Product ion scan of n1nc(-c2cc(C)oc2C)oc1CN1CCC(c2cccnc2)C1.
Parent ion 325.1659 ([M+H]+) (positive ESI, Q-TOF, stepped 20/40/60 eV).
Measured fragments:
abundant, >30% at m/z 161.1082 [C10H13N2+].
less abundant, 5-30% at m/z 117.0580 [C8H7N+],130.0657 [C9H8N+],132.0814 [C9H10N+],325.1671 [C18H21N4O2+].
low abundance, <5% at m/z 92.0502 [C6H6N+],134.0969 [C9H12N+].
CCS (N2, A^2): 186.8
